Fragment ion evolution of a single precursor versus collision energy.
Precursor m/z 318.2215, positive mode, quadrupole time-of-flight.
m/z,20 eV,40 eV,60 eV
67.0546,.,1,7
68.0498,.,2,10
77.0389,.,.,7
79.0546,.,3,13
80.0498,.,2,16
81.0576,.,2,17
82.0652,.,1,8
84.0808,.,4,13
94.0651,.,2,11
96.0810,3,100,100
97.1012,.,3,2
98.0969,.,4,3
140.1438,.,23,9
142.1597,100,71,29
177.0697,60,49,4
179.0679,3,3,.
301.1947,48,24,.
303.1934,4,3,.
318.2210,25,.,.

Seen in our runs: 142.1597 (C9H20N+) tops the low-energy scan, 96.0810 (C6H10N+) tops the high-energy scan.
{"adduct": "[M+H]+", "fragments": "301.1947 C15H29N2O2S+; 142.1597 C9H20N+; 140.1438 C9H18N+; 96.0810 C6H10N+; 94.0651 C6H8N+; 84.0808 C5H10N+; 81.0576 C5H7N+; 80.0498 C5H6N+", "formula": "C15H31N3O2S", "smiles": "CC(C)(C)C1CCN(S(=O)(=O)N2CCC(CN)CC2)CC1"}
